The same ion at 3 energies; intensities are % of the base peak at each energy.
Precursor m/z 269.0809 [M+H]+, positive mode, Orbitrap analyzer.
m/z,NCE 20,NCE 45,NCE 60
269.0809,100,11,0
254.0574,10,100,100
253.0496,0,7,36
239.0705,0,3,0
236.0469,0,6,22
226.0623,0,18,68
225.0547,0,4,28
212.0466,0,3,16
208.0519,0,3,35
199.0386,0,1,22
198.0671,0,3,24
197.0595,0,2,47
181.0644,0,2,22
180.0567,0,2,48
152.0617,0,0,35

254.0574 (C15H10O4+) becomes the base peak at high energy, while 269.0809 (C16H13O4+) holds that role at low energy.
Candidate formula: C16H12O4. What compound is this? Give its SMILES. Cc1c(O)cc2c(c1OC)C(=O)c1ccccc1C2=O. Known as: Rubiadin 1-methyl ether. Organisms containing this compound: Morinda lucida, Morinda citrifolia, Gynochthodes officinalis, Prismatomeris tetrandra and 7 more.
